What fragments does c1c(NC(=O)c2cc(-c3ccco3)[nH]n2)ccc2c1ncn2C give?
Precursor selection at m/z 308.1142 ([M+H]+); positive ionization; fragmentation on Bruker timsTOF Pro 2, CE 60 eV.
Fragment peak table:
DOMINANT (30-100%): [174.0668 [C9H8N3O+]; 133.0402 [C7H5N2O+]; 106.0289; 148.0873 [C8H10N3+]]
INTERMEDIATE (5-30%): [105.0450 [C6H5N2+]; 80.0496; 146.0719 [C8H8N3+]; 131.0609 [C8H7N2+]; 133.0638; 107.0606 [C6H7N2+]; 132.0560 [C7H6N3+]; 147.0788]
